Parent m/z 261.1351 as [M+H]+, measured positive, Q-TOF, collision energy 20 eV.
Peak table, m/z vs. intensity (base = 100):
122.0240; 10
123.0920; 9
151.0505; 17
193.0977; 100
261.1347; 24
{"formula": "C13H16N4O2", "smiles": "CC(CNC(=O)c1cccnc1O)Cn1cccn1"}
